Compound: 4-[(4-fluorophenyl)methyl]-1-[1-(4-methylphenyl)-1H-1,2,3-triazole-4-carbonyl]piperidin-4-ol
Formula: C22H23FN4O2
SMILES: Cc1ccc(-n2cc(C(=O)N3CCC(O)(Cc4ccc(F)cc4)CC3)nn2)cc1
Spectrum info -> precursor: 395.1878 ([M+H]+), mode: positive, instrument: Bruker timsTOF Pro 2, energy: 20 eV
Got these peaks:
158.061 408 C10H8NO+
160.076 999 C10H10NO+
160.113 148
175.092 107 C12H12F+
190.103 565 C12H13FN+
192.118 98 C12H15FN+
208.077 120 C11H11FNO2+
208.114 373 C12H15FNO+
215.093 289 C11H11N4O+
349.172 149
377.178 446 C22H22FN4O+
395.189 180 C22H24FN4O2+
